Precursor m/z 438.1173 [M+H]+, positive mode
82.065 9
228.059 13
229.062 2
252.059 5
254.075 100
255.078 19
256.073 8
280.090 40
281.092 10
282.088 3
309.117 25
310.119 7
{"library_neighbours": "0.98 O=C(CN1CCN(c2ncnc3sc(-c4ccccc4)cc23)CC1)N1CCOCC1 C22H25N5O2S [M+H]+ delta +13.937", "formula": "C20H19N7OS2", "fragments": "309.117 C17H17N4S+, 280.090 C16H14N3S+, 254.075 C14H12N3S+", "smiles": "O=C(CN1CCN(c2ncnc3sc(-c4ccccc4)cc23)CC1)Nc1nncs1", "instrument": "Bruker timsTOF Pro 2", "collision_energy": "40 eV", "ccs": "203.8"}
